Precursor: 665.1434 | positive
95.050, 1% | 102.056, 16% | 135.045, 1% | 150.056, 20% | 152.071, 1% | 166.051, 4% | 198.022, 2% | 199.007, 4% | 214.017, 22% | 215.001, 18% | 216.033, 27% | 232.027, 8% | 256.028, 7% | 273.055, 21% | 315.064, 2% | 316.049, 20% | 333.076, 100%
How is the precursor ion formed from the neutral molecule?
[2M+H]+
Formula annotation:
C12H16N2O7S
Assign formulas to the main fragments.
316.049 C12H14NO7S+; 256.028 C10H10NO5S+; 216.033 C8H10NO4S+; 214.017 C8H8NO4S+; 150.056 C8H8NO2+; 102.056 C4H8NO2+
Determine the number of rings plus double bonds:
6
In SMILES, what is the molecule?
COC(=O)C(CO)NS(=O)(=O)c1ccc(OC)c(C(N)=O)c1
Which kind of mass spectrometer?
Bruker timsTOF Pro 2
CE:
stepped 20/40/60 eV
Collision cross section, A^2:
245.0
